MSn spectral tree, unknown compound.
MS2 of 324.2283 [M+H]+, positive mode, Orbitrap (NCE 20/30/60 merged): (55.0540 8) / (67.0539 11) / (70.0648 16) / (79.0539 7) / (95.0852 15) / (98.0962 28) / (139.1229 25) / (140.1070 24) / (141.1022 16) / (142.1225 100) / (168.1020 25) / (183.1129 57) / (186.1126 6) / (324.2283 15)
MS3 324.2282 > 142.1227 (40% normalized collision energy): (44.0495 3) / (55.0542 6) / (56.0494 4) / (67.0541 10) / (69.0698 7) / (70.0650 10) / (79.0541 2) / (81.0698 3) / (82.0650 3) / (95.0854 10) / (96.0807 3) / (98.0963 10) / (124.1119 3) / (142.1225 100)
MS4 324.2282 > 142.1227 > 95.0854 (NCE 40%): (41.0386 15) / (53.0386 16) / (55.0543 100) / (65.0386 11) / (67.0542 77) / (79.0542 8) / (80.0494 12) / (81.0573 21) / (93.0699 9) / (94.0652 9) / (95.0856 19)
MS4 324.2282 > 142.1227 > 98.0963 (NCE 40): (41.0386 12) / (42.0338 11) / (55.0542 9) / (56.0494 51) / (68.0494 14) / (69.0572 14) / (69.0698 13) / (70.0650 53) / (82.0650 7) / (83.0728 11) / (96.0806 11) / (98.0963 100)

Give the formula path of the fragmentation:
C17H30N3O3+ -(C9H14N2O2)-> C8H16NO+ -(CH5NO)-> C7H11+
C17H30N3O3+ -(C9H14N2O2)-> C8H16NO+ -(C2H4O)-> C6H12N+
formula: C17H29N3O3
smiles: CC(=O)N1CCC(NC(=O)N2CCC(C3CCOC3)C2)C(C)C1
